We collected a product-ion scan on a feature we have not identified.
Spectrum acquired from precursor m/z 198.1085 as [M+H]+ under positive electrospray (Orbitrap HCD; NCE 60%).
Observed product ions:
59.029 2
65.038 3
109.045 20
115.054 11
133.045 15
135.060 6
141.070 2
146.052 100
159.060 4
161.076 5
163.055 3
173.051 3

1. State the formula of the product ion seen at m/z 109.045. C7H6F+
2. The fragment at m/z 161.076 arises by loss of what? FH4N
3. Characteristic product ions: 109.045 = fluorobenzyl
4. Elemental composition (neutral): C11H13F2N
5. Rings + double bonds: 5
6. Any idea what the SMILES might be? NCC(=CF)CCc1ccc(F)cc1
7. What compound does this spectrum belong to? Mofegiline
